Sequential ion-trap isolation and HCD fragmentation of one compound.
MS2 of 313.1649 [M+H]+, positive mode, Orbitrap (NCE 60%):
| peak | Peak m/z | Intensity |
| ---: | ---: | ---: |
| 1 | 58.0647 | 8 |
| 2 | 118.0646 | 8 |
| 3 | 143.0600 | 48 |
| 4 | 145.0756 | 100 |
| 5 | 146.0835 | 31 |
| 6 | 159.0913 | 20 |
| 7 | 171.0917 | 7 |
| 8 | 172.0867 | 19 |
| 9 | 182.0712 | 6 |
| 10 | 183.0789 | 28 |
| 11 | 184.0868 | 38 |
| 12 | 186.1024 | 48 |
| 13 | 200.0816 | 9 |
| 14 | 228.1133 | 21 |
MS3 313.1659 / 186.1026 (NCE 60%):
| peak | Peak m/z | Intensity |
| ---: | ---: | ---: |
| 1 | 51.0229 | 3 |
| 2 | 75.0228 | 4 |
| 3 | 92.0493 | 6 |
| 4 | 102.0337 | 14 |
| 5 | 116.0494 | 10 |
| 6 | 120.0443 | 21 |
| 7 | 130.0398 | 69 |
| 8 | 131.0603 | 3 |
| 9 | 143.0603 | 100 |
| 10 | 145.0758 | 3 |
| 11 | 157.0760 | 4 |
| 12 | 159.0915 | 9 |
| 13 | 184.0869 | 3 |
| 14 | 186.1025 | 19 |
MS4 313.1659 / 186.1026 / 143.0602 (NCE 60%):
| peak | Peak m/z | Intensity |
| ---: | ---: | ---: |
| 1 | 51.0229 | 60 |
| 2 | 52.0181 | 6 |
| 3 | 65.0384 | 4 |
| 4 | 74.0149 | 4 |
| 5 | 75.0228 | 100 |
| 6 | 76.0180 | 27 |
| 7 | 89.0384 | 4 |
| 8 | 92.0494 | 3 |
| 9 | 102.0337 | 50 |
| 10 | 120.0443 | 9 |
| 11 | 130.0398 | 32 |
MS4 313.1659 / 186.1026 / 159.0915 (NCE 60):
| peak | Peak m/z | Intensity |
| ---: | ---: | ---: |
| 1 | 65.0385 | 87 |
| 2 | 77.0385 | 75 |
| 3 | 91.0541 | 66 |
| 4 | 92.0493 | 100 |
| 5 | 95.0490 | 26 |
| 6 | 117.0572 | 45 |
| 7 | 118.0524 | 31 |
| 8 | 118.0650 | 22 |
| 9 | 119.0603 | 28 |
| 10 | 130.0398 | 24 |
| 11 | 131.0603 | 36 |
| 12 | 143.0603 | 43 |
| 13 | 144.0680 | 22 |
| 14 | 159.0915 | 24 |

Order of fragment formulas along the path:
C17H21N4O2+, minus C6H9NO2 gives C11H12N3+, minus C2H5N gives C9H7N2+
C17H21N4O2+, minus C6H9NO2 gives C11H12N3+, minus CHN gives C10H11N2+
Deduce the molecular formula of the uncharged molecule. C17H20N4O2
Any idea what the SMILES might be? c1cccc2nc(C)c(N3CCOC(C(=O)NC4CC4)C3)nc12
Name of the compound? N-cyclopropyl-4-(3-methylquinoxalin-2-yl)morpholine-2-carboxamide
